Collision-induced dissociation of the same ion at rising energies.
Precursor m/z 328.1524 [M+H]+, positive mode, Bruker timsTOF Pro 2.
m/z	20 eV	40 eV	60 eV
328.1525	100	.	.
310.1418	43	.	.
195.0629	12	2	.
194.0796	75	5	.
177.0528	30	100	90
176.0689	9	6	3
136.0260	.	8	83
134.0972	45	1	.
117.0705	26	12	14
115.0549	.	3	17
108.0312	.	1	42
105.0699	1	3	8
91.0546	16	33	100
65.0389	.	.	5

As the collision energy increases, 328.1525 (C15H18N7O2+) gives way to 91.0546 (C7H7+) as the dominant ion.
FORMULA	C15H17N7O2
SMILES	Cc1nc(C(=O)NC(CO)Cc2ccccc2)nn1-c1nnc[nH]1
NAME	N-(1-hydroxy-3-phenylpropan-2-yl)-5-methyl-1-(4H-1,2,4-triazol-3-yl)-1H-1,2,4-triazole-3-carboxamide
